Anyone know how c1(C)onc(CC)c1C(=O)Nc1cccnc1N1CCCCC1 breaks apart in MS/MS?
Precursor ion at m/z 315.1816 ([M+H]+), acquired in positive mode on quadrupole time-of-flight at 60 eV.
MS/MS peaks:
    68.0149 (100)
    82.0298 (10)
    93.0458 (13)
    96.0453 (62)
    120.0565 (33)
    121.0764 (11)
    122.0719 (10)
    131.0612 (10)
    133.0642 (9)
    134.0723 (8)
    148.0511 (19)
    148.0878 (19)
    170.0722 (8)
    172.0879 (26)
    174.0664 (8)
    176.1192 (10)
